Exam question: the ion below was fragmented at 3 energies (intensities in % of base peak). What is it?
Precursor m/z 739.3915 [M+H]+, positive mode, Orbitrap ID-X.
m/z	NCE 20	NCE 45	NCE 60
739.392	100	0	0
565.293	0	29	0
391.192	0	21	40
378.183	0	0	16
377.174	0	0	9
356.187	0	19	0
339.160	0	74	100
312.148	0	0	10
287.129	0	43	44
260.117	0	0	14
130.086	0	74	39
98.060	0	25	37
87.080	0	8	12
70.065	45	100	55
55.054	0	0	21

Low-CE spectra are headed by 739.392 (C40H51N8O6+); high-CE spectra are headed by 339.160 (C22H19N4+).
FRAGMENTS	565.293 C33H37N6O3+; 391.192 C26H23N4+; 356.187 C22H22N5+; 339.160 C22H19N4+; 287.129 C18H15N4+; 130.086 C6H12NO2+; 98.060 C5H8NO+; 87.080 C5H11O+
FORMULA	C40H50N8O6
CLASS	Organic acids and derivatives > Carboxylic acids and derivatives > Amino acids, peptides, and analogues
NAME	Daclatasvir
SMILES	COC(=O)NC(C(=O)N1CCCC1c1ncc(-c2ccc(-c3ccc(-c4cnc(C5CCCN5C(=O)C(NC(=O)OC)C(C)C)[nH]4)cc3)cc2)[nH]1)C(C)C
